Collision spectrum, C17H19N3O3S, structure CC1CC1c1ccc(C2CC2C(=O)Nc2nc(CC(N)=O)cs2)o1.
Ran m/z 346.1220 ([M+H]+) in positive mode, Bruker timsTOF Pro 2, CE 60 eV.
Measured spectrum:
strong, above 30% of base peak: 77.040 [C6H5+], 91.055 [C7H7+], 105.071 [C8H9+], 107.050 [C7H7O+], 113.018 [C4H5N2S+], 128.063 [C10H8+], 131.050 [C9H7O+], 132.057
